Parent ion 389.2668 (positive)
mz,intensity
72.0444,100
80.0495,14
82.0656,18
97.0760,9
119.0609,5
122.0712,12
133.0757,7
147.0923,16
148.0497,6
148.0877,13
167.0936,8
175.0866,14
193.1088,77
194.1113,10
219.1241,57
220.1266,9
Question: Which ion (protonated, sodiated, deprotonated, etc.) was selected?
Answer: [M+H]+
Question: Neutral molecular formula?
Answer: C20H32N6O2
Question: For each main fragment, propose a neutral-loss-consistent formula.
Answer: 219.1241 C11H15N4O+, 193.1088 C9H13N4O+, 147.0923 C9H11N2+, 82.0656 C5H8N+, 72.0444 C3H6NO+
Question: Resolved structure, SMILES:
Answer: CN(C)C(=O)c1ccc(N2CCN(CC(=O)N(C)C3CCCCC3)CC2)nn1
Question: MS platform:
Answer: Bruker timsTOF Pro 2
Question: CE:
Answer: 60 eV
Question: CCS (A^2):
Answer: 209.1
